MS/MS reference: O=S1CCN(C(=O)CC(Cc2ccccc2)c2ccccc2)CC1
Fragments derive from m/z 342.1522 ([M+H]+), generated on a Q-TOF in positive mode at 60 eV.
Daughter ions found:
30-100%	91.055 [C7H7+], 103.055 [C8H7+], 165.071, 166.078
5-30%	77.039 [C6H5+], 115.055 [C9H7+], 117.071 [C9H9+], 120.049 [C4H10NOS+], 131.050 [C9H7O+], 178.078, 179.086 [C14H11+], 181.102 [C14H13+]
CCS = 178.3
